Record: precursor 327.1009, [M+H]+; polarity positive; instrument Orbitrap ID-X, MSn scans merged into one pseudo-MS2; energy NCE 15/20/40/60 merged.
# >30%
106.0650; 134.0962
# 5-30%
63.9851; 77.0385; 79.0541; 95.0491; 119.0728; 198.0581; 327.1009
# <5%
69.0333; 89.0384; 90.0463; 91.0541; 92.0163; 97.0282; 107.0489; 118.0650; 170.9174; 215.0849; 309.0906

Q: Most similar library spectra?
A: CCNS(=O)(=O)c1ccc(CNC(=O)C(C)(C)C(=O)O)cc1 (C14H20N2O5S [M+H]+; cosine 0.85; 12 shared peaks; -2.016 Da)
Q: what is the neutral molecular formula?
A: C14H18N2O5S
Q: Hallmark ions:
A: 77.0385 = phenyl
Q: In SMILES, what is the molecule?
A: CCNS(=O)(=O)c1ccc(CNC(=O)C2(C(=O)O)CC2)cc1
